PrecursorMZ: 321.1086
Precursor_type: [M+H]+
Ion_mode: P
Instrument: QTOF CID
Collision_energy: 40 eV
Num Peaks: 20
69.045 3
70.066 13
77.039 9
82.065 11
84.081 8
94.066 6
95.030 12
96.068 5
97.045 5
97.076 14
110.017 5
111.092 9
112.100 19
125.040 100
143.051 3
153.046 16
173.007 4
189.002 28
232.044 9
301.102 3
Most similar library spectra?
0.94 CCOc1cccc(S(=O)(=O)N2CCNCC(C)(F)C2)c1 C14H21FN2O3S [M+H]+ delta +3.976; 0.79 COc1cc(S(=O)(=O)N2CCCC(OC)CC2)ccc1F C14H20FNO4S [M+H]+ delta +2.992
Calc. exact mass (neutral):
320.1006
Proposed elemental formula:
C13H18F2N2O3S
Give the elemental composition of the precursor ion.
C13H19F2N2O3S+
Structure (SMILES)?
COc1cc(S(=O)(=O)N2CCNCC(C)(F)C2)ccc1F
